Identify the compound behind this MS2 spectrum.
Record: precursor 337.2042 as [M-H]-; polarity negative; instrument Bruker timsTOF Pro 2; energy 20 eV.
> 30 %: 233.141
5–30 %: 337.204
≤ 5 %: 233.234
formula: C20H26N4O
smiles: O=C(Nc1ccnn1CCc1ccccc1)C1CC1C1CCNCC1
